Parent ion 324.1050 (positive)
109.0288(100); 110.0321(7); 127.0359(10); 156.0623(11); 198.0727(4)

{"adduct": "[M+H]+", "formula": "C16H15F2NO4", "fragments": "198.0727 C10H10F2NO+; 156.0623 C8H8F2N+; 127.0359 C7H5F2+; 109.0288 C6H5O2+", "rdbe": "9", "smiles": "Cc1occc1C(=O)N(CCC(=O)O)Cc1cccc(F)c1F", "name": "3-{N-[(2,3-difluorophenyl)methyl]-1-(2-methylfuran-3-yl)formamido}propanoic acid", "instrument": "Bruker timsTOF Pro 2", "collision_energy": "stepped 20/40/60 eV", "ccs": "164.7"}
